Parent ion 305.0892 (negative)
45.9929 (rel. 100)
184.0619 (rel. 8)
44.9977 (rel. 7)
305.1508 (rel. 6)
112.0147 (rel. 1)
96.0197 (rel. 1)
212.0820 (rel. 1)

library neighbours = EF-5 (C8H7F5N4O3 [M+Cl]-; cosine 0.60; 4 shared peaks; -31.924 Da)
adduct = [M+HCOO]-
candidate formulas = C12H12N4O3 (+0.2 ppm), C8H17FO8 (+1.0 ppm), C6H18Cl2N6O (-3.5 ppm), C9H13FN4O4 (-4.2 ppm); 11 CHNOPSFCl formulas within 5 ppm
formula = C12H12N4O3
instrument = Orbitrap ID-X
collision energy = NCE 20%
